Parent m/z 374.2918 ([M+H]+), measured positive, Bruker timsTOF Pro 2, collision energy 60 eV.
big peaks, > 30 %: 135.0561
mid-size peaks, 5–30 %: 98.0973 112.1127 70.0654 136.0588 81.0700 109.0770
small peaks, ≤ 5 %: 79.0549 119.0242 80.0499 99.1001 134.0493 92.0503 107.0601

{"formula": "C21H35N5O", "fragments": "135.0561 C7H7N2O+; 112.1127 C7H14N+; 98.0973 C6H12N+", "smiles": "Cc1cc(NC(=O)N(C)C2CCCCC2N(C)C2CCN(C)CC2)ccn1", "name": "3-methyl-3-{2-[methyl(1-methylpiperidin-4-yl)amino]cyclohexyl}-1-(2-methylpyridin-4-yl)urea"}
